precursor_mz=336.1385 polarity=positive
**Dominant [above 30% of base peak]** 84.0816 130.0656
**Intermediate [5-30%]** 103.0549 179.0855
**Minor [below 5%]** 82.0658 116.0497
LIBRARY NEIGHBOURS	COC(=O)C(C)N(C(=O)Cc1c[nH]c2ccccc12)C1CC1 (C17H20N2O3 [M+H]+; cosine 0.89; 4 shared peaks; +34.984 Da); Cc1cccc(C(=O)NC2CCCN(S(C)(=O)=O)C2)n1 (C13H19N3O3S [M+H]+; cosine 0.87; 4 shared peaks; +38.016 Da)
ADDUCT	[M+H]+
FORMULA	C16H21N3O3S
DIAGNOSTIC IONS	84.0816 = tetrahydropyridinium (piperidine type)
SMILES	CS(=O)(=O)NC1CCN(C(=O)CCc2ccc(C#N)cc2)CC1
INSTRUMENT	Bruker timsTOF Pro 2
COLLISION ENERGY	40 eV
CCS	180.5
